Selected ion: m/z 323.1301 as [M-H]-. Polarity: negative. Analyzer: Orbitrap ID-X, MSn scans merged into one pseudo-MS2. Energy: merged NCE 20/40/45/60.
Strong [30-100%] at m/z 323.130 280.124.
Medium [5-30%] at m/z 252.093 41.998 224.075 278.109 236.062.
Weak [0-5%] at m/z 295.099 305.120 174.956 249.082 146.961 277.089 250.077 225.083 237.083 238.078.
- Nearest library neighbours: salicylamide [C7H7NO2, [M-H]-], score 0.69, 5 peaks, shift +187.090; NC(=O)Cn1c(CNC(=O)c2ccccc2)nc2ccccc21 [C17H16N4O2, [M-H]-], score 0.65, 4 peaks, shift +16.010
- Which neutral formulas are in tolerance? C17H21FO5 (+0.2 ppm), C11H14F2N10 (+0.9 ppm), C13H26ClN2O3P (+1.3 ppm), C18H17FN4O (-3.9 ppm), C10H19ClF2N8 (-4.8 ppm); 24 CHNOPSFCl formulas within 5 ppm
- Predicted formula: C18H17FN4O
- For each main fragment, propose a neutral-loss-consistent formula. 280.124 C17H15FN3-, 278.109 C17H13FN3-, 252.093 C15H11FN3-, 224.075 C14H9FN2-, 41.998 CNO-
- Structure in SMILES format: NC(=O)c1cccc2[nH]c(-c3ccc(C4CCCN4)cc3F)nc12
